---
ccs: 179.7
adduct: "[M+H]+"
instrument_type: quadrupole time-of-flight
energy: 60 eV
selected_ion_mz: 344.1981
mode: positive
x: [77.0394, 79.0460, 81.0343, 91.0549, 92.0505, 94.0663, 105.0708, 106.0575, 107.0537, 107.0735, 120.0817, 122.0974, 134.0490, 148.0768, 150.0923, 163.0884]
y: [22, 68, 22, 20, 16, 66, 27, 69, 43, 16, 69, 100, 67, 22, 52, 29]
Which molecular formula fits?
C19H25N3O3
Substructures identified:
methoxy; urea; pyridine; pyrrolidine; furan
Structure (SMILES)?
CCC(NC(=O)N1CCCC1c1ccc(COC)o1)c1ccncc1
